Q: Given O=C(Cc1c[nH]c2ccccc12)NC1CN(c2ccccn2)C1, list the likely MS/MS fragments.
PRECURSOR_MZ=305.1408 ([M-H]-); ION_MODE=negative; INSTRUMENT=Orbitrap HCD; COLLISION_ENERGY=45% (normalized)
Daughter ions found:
305.1400 0.09,
199.0868 0.22,
142.0655 0.29,
133.0765 0.14,
130.0655 1.00,
128.0500 0.18,
93.0452 0.52,
41.9980 0.85
